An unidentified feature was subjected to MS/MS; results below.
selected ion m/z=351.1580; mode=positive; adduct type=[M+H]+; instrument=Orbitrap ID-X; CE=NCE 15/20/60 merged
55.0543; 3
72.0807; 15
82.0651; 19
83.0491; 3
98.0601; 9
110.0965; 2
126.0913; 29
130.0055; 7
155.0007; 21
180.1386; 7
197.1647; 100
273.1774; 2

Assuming [M+H]+, subtracting the adduct gives 351.1580 - 1.0073 = 350.1507 Da for the neutral.
Mass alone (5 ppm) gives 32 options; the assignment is C17H23ClN4O2, error -0.7 ppm, RDBE 8.
Fragments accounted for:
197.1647 C11H21N2O+, loss of C6H3ClN2O
180.1386 C11H18NO+, loss of C6H6ClN3O
155.0007 C6H4ClN2O+, loss of C11H20N2O
126.0913 C7H12NO+, loss of C10H12ClN3O
98.0601 C5H8NO+, loss of C12H16ClN3O
82.0651 C5H8N+, loss of C12H16ClN3O2
72.0807 C4H10N+, loss of C13H14ClN3O2
55.0543 C4H7+, loss of C13H17ClN4O2
Rough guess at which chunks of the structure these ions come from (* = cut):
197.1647 *N1CCC(CC(=O)N2CCCC2)CC1
180.1386 *CCC(CC*)CC(=O)N1CCCC1
155.0007 *C(=O)Nc1cc(Cl)ccn1
98.0601 *C(=O)N1CCCC1
ID: O=C(CC1CCN(C(=O)Nc2cc(Cl)ccn2)CC1)N1CCCC1  FORMULA: C17H23ClN4O2
